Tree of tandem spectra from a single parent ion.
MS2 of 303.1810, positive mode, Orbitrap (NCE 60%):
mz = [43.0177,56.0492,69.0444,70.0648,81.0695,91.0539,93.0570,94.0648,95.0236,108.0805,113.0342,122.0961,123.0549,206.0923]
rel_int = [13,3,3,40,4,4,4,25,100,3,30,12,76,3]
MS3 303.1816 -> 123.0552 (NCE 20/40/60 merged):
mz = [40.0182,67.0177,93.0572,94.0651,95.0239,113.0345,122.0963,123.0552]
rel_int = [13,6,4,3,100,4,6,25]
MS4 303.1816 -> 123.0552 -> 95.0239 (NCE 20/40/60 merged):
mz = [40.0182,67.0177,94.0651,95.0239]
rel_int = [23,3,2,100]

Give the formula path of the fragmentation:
C16H23N4O2+ -(C10H16N2O)-> C6H7N2O+ -(C2H4)-> C4H3N2O+
1. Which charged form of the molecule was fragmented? [M+H]+
2. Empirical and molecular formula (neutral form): C16H22N4O2
3. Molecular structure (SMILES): CCc1onc(C)c1C1CCCN1C(=O)c1ccnn1CC
4. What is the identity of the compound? 5-ETHYL-4-[1-(1-ETHYL-1H-PYRAZOLE-5-CARBONYL)PYRROLIDIN-2-YL]-3-METHYL-1,2-OXAZOLE
